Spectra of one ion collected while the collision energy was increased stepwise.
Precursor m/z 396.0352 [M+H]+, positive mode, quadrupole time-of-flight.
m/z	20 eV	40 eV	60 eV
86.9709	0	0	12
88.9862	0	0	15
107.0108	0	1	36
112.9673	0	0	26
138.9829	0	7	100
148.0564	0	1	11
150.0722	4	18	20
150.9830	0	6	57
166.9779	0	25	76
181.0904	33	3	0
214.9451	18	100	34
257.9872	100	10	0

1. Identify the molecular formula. C15H13F4NO3S2
2. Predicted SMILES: O=S(=O)(c1ccc(C(F)(F)F)s1)N1CCOCC1c1cccc(F)c1
